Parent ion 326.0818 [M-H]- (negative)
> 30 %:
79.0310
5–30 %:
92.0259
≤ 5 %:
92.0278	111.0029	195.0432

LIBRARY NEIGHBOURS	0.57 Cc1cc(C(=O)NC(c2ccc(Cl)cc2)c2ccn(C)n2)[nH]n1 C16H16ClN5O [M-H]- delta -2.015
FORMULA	C16H14ClN5O
FRAGMENTS	92.0259 C4H2N3-; 79.0310 C4H3N2-
SMILES	Cn1ccc(C(NC(=O)c2ccnnc2)c2ccc(Cl)cc2)n1
NAME	N-[(4-chlorophenyl)(1-methyl-1H-pyrazol-3-yl)methyl]pyridazine-4-carboxamide
INSTRUMENT	Bruker timsTOF Pro 2
COLLISION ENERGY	60 eV
CCS	182.8
